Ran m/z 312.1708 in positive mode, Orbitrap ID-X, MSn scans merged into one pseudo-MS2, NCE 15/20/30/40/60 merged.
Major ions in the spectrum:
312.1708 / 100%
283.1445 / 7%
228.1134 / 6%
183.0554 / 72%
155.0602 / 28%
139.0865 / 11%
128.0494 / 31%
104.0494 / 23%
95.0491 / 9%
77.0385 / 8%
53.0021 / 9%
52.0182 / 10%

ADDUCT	[M+H]+
FORMULA	C18H21N3O2
SMILES	CCN(CC1CCCO1)C(=O)c1cnc(-c2ccccc2)nc1
